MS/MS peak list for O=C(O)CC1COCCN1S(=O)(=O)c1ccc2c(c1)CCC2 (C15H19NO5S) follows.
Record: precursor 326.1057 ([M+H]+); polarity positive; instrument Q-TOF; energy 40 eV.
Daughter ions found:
117.070,100% <C9H9+>; 181.032,30% <C9H9O2S+>; 165.037,26% <C9H9OS+>
115.055,17% <C9H7+>; 84.044,8% <C4H6NO+>; 91.055,5% <C7H7+>
86.060,5% <C4H8NO+>; 266.085,4% <C13H16NO3S+>; 135.081,3%
